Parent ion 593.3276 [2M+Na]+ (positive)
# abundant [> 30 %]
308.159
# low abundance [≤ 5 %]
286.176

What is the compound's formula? C13H23N3O4
MS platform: Bruker timsTOF Pro 2
Energy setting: 20 eV
Collision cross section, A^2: 239.9
